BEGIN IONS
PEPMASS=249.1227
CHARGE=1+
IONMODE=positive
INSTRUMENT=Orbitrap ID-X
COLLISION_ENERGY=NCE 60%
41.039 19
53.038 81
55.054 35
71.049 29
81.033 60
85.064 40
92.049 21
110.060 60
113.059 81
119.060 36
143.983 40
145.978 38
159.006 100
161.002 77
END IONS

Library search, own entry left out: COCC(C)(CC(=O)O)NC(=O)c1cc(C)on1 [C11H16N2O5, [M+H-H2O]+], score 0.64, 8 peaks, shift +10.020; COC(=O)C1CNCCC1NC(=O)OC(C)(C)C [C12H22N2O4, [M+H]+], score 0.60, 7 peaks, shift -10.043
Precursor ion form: [M+H-H2O]+
What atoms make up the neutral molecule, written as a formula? C13H18N2O4
Resolved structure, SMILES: COCC(C)(CC(=O)O)NC(=O)c1cccc(C)n1
